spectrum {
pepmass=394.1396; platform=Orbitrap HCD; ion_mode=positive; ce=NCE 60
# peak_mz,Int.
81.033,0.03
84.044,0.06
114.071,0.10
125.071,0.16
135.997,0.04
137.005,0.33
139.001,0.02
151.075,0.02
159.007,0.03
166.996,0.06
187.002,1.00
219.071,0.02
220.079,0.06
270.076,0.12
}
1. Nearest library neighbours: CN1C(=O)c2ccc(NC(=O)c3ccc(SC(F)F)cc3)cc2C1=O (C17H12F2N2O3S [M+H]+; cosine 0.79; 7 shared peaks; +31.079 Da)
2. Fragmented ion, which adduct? [M+H]+
3. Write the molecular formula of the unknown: C19H21F2N3O2S
4. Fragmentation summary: 187.002 C8H5F2OS+; 137.005 C7H5OS+; 125.071 C6H9N2O+
5. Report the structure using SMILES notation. Cc1cc(OC2CCCN(C(=O)c3ccccc3SC(F)F)C2)nc(C)n1
